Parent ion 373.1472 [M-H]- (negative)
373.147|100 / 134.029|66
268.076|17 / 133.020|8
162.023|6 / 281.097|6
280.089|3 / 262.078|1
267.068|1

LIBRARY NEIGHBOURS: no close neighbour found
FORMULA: C22H19FN4O
FRAGMENTS: 162.023 C8H3FN2O-; 134.029 C7H3FN2-; 133.020 C7H2FN2-
GROUPS: amide; benzene ring; pyridine; imidazole; aryl fluoride
NAME: 6-fluoro-N-[(2-methylphenyl)methyl]-N-[(pyridin-3-yl)methyl]-1H-1,3-benzodiazole-4-carboxamide
SMILES: Cc1ccccc1CN(Cc1cccnc1)C(=O)c1cc(F)cc2[nH]cnc12
INSTRUMENT: Bruker timsTOF Pro 2
COLLISION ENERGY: 20/40/60 eV combined
CCS: 187.7
